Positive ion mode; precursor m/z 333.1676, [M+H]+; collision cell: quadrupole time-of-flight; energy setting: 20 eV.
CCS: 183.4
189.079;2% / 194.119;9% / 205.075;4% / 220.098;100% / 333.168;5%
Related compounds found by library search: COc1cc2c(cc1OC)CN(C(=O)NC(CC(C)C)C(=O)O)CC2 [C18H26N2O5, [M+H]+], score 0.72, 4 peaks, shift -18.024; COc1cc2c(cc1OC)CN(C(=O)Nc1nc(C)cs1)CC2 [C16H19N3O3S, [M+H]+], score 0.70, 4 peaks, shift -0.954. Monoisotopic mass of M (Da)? 332.1597. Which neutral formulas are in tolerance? C8H26ClN8O2P (-0.5 ppm), C15H20N6O3 (+1.9 ppm), C13H22F2N6S (+2.6 ppm), C11H26ClFN4O4 (-7.0 ppm), C14H27F3O3S (-9.0 ppm); 46 CHNOPSFCl formulas within 10 ppm. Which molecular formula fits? C15H20N6O3. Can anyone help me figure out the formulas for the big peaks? 220.098 C12H14NO3+; 194.119 C11H16NO2+. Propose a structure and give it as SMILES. COc1cc2c(cc1OC)CN(C(=O)NCc1nnn(C)n1)CC2. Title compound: 6,7-dimethoxy-N-[(2-methyl-2H-1,2,3,4-tetrazol-5-yl)methyl]-1,2,3,4-tetrahydroisoquinoline-2-carboxamide.
